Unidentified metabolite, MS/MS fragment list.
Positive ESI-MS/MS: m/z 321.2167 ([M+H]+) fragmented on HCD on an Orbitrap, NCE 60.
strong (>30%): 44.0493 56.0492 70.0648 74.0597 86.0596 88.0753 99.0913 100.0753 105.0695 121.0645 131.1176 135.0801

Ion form [M+H]+; neutral M computed as 321.2167 - 1.0073 = 320.2094.
At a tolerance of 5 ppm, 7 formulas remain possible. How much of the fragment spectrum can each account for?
C13H29ClN6O +0.9 ppm, 77%
C12H29N6O2P +1.4 ppm, 77%
C18H28N2O3 -1.8 ppm, 100%
C11H25FN8O2 +3.0 ppm, 77%
Most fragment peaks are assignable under C18H28N2O3, so it is kept (-1.8 ppm, RDBE 6).
Main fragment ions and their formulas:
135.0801 C9H11O+, loss of C9H18N2O2
86.0596 C4H8NO+, loss of C14H21NO2
74.0597 C3H8NO+, loss of C15H21NO2
70.0648 C4H8N+, loss of C14H21NO3
56.0492 C3H6N+, loss of C15H23NO3
Pretty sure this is Cc1ccc(C(C)C)c(OCC(=O)N2CCN(CCO)CC2)c1 - formula checks out as C18H28N2O3.
